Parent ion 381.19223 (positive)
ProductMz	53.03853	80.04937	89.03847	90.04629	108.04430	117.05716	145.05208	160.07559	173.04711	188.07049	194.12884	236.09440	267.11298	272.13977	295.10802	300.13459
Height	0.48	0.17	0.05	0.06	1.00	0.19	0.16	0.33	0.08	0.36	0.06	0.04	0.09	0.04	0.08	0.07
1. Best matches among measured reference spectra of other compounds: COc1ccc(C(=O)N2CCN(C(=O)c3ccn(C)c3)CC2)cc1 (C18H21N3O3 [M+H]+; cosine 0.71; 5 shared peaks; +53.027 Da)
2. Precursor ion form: [M+H]+
3. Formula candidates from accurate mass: C12H26FN8O3P (0.0 ppm), C21H24N4O3 (+0.3 ppm), C15H25N8O2P (+3.0 ppm); 35 CHNOPSFCl formulas within 5 ppm
4. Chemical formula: C21H24N4O3
5. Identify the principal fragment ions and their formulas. 188.07049 C11H10NO2+; 160.07559 C10H10NO+; 117.05716 C8H7N+; 108.04430 C6H6NO+; 53.03853 C4H5+
6. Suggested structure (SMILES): COc1ccc2[nH]cc(CC(=O)N3CCN(C(=O)c4cccn4C)CC3)c2c1
7. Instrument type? Orbitrap ID-X, MSn scans merged into one pseudo-MS2
8. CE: stepped or merged NCE 20/30/40/60
